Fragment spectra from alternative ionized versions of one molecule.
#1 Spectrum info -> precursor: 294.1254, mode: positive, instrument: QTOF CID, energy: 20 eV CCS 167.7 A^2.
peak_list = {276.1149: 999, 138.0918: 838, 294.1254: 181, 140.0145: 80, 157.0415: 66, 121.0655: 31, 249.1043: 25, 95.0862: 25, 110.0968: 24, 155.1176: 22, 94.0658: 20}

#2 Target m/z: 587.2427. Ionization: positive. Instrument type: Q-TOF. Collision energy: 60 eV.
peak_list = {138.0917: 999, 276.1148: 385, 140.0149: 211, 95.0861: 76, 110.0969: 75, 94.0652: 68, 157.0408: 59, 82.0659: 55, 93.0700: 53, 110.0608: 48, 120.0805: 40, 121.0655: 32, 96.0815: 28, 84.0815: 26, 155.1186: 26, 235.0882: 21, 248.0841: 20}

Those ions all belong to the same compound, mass 293.1181 from 294.1254 as [M+H]+, 293.1177 from 587.2427 as [2M+H]+.
1. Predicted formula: C14H16FN3O3
2. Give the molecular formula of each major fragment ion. from the [2M+H]+ precursor, 276.1148 C14H15FN3O2+, 138.0917 C8H12NO+, 110.0969 C7H12N+, 95.0861 C7H11+, 94.0652 C6H8N+
3. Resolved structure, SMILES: O=C1CCC(NC(=O)c2cc(F)cnc2O)C2(CCC2)N1
